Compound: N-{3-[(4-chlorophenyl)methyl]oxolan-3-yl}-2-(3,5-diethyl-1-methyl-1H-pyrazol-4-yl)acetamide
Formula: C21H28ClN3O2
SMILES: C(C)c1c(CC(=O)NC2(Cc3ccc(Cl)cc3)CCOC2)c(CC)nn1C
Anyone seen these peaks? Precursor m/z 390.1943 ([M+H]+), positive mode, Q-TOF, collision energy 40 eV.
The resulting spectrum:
(390.1953; 5)[C21H29ClN3O2+] (196.1452; 9)[C10H18N3O+] (179.1187; 5)[C10H15N2O+] (177.0473; 2)[C11H10Cl+] (151.1236; 100)[C9H15N2+] (125.0158; 22)[C7H6Cl+] (123.0923; 4)[C7H11N2+]
